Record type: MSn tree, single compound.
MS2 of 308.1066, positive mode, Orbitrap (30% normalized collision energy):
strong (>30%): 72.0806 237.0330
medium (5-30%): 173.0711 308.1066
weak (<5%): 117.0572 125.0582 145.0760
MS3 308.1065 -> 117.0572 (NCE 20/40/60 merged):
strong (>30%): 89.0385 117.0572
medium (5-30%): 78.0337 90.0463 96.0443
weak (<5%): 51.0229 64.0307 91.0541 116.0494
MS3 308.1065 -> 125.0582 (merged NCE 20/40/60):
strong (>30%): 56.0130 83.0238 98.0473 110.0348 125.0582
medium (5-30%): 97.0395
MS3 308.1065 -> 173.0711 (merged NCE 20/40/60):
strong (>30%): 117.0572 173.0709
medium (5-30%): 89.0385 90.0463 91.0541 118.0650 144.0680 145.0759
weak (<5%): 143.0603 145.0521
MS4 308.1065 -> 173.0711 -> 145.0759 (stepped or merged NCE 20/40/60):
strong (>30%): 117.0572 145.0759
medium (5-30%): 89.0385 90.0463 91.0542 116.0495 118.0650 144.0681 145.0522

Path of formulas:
C14H18N3O3S+ -(C6H11N2O3S)-> C8H7N+
C14H18N3O3S+ -(C4H9NO2S)-> C10H9N2O+ -(CO)-> C9H9N2+
ADDUCT	[M+H]+
FORMULA	C14H17N3O3S
SMILES	c1ccoc1-c1ccc(CNS(=O)(=O)N2CCCC2)cn1
